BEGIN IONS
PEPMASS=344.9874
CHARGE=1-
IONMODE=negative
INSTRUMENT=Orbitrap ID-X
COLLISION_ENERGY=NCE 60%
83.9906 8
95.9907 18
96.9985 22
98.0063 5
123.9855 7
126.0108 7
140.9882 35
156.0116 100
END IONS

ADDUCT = [M+Cl]-
FORMULA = C13H11ClN2O3S
SMILES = COC(=O)c1sccc1NC(=O)Nc1ccc(Cl)cc1
